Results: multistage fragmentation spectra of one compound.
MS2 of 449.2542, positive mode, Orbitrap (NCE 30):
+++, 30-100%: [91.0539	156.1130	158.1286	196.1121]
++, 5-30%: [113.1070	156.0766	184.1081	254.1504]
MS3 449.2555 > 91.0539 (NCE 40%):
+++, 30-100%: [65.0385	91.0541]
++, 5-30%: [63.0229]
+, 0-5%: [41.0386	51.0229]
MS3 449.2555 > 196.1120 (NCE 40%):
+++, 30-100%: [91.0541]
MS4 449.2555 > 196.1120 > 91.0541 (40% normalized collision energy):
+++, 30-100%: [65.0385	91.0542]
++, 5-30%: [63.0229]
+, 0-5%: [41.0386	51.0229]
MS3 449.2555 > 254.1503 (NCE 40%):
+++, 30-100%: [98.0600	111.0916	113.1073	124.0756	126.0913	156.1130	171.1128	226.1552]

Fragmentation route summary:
C26H33N4O3+ -(C19H26N4O3)-> C7H7+
C26H33N4O3+ -(C12H19N3O3)-> C14H14N+ -(C7H7N)-> C7H7+
C26H33N4O3+ -(C14H13N)-> C12H20N3O3+
Question: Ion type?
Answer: [M+H]+
Question: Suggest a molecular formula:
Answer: C26H32N4O3
Question: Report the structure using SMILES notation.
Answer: NC(=O)CN1CCCN(C(=O)C2CCC(=O)N(Cc3ccccc3)C2c2ccccc2)CC1
